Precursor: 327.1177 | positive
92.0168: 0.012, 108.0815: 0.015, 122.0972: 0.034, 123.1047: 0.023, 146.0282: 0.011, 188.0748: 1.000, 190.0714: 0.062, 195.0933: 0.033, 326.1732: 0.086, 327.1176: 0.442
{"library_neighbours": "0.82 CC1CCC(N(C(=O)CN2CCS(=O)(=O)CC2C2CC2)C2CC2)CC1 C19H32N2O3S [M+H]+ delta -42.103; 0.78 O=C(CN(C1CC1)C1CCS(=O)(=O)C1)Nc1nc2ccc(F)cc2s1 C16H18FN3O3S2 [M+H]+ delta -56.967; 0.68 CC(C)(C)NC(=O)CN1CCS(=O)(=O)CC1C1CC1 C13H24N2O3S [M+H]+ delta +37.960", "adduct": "[M+H]+", "formula": "C15H19FN2O3S", "precursor_ion": "C15H20FN2O3S+", "name": "2-(3-cyclopropyl-1,1-dioxo-1lambda6-thiomorpholin-4-yl)-N-(3-fluorophenyl)acetamide", "smiles": "O=C(CN1CCS(=O)(=O)CC1C1CC1)Nc1cccc(F)c1", "instrument": "Bruker timsTOF Pro 2", "collision_energy": "20 eV", "ccs": "175.1"}
